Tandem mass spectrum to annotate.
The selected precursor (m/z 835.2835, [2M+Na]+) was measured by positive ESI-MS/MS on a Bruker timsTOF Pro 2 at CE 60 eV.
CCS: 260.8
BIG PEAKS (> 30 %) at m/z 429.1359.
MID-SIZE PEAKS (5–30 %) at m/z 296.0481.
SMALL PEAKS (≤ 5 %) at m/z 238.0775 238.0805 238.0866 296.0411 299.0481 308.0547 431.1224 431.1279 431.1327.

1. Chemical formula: C22H22N4O2S
2. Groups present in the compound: amide, lactam, benzene ring
3. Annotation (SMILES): C(Cc1ccccc1)N1CC(C(=O)Nc2nnc(Cc3ccccc3)s2)CC1=O
